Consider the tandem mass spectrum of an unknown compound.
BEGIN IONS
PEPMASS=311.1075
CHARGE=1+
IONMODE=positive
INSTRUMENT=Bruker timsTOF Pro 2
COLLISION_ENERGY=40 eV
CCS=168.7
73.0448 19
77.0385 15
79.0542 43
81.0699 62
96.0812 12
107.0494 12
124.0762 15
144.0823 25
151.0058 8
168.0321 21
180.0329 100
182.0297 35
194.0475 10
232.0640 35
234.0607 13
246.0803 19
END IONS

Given [M+H]+, one obtains M = 311.1075 - 1.0073 = 310.1002 Da.
Mass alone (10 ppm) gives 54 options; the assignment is C14H16ClFN4O, error +1.8 ppm, RDBE 8.
Explained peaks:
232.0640 C12H11ClN3+, loss of C2H6FNO
180.0329 C8H7ClN3+, loss of C6H10FNO
168.0321 C7H7ClN3+, loss of C7H10FNO
144.0823 C7H11FNO+, loss of C7H6ClN3
124.0762 C7H10NO+, loss of C7H7ClFN3
96.0812 C6H10N+, loss of C8H7ClFN3O
81.0699 C6H9+, loss of C8H8ClFN4O
79.0542 C6H7+, loss of C8H10ClFN4O
73.0448 C4H6F+, loss of C10H11ClN4O
Substructures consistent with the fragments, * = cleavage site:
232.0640 *C1CCN(c2nc(C)c(C#N)cc2Cl)CC1
168.0321 *N(*)c1nc(C)c(C#N)cc1Cl
What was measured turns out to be Cc1nc(N2CCC(C(F)C(N)=O)CC2)c(Cl)cc1C#N, i.e. C14H16ClFN4O.
